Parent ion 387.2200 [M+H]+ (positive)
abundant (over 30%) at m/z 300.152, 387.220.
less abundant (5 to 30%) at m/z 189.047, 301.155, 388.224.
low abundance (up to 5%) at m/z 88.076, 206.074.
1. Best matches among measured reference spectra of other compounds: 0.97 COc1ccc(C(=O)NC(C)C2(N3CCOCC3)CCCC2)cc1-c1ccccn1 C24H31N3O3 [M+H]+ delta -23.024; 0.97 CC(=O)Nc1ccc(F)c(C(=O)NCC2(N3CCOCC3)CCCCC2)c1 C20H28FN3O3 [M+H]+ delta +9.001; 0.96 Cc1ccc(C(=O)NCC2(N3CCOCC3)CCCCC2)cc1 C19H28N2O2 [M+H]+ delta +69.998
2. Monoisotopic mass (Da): 386.2118
3. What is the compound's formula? C21H27FN4O2
4. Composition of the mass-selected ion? C21H28FN4O2+
5. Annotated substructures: amide; tertiary amine; benzene ring; morpholine; imidazole; aryl fluoride
6. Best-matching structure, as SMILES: O=C(NCC1(N2CCOCC2)CCCCC1)c1cncn1-c1ccc(F)cc1
7. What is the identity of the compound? 1-(4-fluorophenyl)-N-{[1-(morpholin-4-yl)cyclohexyl]methyl}-1H-imidazole-5-carboxamide
8. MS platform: Bruker timsTOF Pro 2
9. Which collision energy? 20 eV
10. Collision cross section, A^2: 189.7
